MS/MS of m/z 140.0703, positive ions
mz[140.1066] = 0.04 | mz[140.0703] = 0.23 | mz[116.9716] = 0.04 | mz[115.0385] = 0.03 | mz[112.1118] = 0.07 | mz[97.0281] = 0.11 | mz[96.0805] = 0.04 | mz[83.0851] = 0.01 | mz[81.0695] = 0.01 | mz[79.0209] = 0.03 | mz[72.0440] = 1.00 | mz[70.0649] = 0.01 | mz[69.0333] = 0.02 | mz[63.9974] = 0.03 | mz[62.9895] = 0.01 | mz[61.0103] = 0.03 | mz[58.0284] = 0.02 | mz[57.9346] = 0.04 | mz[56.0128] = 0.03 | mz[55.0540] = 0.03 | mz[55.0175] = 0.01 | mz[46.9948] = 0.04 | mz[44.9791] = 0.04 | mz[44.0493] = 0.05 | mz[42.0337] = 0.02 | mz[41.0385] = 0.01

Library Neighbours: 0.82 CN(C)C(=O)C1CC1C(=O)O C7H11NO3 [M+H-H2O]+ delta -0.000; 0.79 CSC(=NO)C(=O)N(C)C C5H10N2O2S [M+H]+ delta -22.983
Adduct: [M+H-H2O]+
Formula: C7H11NO3
Fragments: 97.0281 C5H5O2+, 72.0440 C3H6NO+, 44.0493 C2H6N+
Rdbe: 3
Smiles: O=C(O)C1(C(=O)N(C)C)CC1
Instrument: Orbitrap ID-X, MSn scans merged into one pseudo-MS2
Collision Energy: NCE 20/30/40/60 merged
